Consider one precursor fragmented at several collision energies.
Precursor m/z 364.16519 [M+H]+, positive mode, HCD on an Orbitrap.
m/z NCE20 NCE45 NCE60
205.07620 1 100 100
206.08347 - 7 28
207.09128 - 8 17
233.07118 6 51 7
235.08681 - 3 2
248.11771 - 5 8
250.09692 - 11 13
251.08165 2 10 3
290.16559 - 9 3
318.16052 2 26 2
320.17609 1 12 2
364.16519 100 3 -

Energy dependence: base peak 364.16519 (C21H22N3O3+) at low CE -> 205.07620 (C14H9N2+) at high CE.
FRAGMENTS: 320.17609 C20H22N3O+, 318.16052 C20H20N3O+, 251.08165 C15H11N2O2+, 250.09692 C15H12N3O+, 233.07118 C15H9N2O+, 207.09128 C14H11N2+, 206.08347 C14H10N2+, 205.07620 C14H9N2+
FORMULA: C21H21N3O3
CLASS: Organic acids and derivatives > Carboxylic acids and derivatives > Amino acids, peptides, and analogues
SMILES: CC(C)CC(NC(=O)c1cc(-c2ccccn2)nc2ccccc12)C(=O)O
NAME: (S)-4-methyl-2-(2-(pyridin-2-yl)quinoline-4-carboxamido)pentanoic acid
